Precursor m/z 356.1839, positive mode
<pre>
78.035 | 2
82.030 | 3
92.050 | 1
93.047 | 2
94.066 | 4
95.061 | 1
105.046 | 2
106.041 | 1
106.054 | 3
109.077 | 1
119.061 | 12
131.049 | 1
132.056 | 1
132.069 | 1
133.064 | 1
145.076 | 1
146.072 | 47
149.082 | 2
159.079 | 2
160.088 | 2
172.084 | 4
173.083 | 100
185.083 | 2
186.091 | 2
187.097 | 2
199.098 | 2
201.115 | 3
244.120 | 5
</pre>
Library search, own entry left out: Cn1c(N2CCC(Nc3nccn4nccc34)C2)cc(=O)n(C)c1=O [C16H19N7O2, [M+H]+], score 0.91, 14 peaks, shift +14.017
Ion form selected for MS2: [M+H]+
What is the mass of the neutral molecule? 355.1757
Formula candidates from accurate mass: C11H27Cl2N9 (-0.1 ppm), C16H34ClNOS2 (-1.2 ppm), C19H24F3NO2 (+2.0 ppm), C17H21N7O2 (+2.7 ppm), C19H27F2NOS (-4.3 ppm); 45 CHNOPSFCl formulas within 10 ppm
What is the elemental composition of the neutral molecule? C17H21N7O2
Which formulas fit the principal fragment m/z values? 201.115 C11H13N4+, 173.083 C9H9N4+, 146.072 C8H8N3+
Tentative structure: N1(c2cc(=O)n(C)c(=O)n2C)CCC(Nc2nc(C)cn3nccc23)C1
MS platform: Bruker timsTOF Pro 2
Collision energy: 60 eV
Collision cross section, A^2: 184.4
